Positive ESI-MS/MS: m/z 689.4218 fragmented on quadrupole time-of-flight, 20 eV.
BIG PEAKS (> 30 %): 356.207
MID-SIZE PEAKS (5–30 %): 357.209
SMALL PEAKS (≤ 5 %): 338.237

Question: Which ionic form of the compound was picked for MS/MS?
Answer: [2M+Na]+
Question: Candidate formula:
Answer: C17H27N5O2
Question: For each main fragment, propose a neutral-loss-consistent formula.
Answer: 356.207 C17H27N5NaO2+
